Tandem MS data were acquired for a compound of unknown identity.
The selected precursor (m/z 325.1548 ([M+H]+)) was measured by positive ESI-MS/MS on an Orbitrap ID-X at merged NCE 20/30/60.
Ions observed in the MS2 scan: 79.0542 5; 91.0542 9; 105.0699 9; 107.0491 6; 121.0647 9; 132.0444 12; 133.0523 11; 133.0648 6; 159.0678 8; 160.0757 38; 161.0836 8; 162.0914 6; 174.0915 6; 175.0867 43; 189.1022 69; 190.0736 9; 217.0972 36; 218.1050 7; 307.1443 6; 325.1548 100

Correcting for [M+H]+, the parent compound comes out at 325.1548 - 1.0073 = 324.1475 Da.
5 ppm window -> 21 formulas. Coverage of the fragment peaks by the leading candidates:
C19H20N2O3 +0.4 ppm, 100%
C16H21FN2O4 -3.1 ppm, 98%
C13H21N6O2P +3.6 ppm, 98%
Formula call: C19H20N2O3 | +0.4 ppm | RDBE 11
Can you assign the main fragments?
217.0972 C12H13N2O2+, loss of C7H8O
189.1022 C11H13N2O+, loss of C8H8O2
175.0867 C10H11N2O+, loss of C9H10O2
160.0757 C10H10NO+, loss of C9H11NO2
133.0523 C8H7NO+, loss of C11H14NO2
132.0444 C8H6NO+, loss of C11H15NO2
105.0699 C8H9+, loss of C11H12N2O3
Our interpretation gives N'-(8-methyl-2,3-dihydro-4H-chromen-4-ylidene)-2-(4-methylphenoxy)acetohydrazide (C19H20N2O3): Cc1ccc(OCC(=O)NN=C2CCOc3c(C)cccc32)cc1
